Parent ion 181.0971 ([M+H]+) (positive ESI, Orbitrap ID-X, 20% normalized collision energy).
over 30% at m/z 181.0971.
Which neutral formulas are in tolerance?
C9H12N2O2 (-0.3 ppm), C4H13ClN6 (+4.5 ppm)
Which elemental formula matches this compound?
C9H12N2O2
What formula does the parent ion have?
C9H13N2O2+
